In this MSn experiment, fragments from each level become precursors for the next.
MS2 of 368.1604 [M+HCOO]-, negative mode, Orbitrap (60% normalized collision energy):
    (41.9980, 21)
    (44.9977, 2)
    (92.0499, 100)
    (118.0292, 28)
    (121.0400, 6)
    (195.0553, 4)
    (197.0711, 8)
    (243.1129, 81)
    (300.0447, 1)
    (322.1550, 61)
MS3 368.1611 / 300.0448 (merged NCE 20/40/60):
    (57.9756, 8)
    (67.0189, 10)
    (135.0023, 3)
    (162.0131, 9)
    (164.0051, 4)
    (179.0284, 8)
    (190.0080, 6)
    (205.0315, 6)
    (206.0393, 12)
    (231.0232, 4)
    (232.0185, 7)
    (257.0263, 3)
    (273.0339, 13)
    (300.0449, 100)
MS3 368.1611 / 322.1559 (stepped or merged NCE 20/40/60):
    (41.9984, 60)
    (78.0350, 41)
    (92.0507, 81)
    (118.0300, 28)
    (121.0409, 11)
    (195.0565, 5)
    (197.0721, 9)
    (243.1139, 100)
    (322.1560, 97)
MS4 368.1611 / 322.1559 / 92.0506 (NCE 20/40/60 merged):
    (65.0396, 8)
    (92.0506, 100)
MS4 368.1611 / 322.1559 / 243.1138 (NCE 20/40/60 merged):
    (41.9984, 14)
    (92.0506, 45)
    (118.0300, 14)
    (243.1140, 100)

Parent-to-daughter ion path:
C20H22N3O4-, minus CH2O2 gives C19H20N3O2-, minus C13H14N2O2 gives C6H6N-
C20H22N3O4-, minus CH2O2 gives C19H20N3O2-, minus C5H5N gives C14H15N2O2-
1. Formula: C19H21N3O2
2. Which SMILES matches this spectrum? O=C(Nc1cccc(C(=O)NC2CCCCC2)c1)c1cccnc1
3. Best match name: N-{3-[(cyclohexylamino)carbonyl]phenyl}nicotinamide
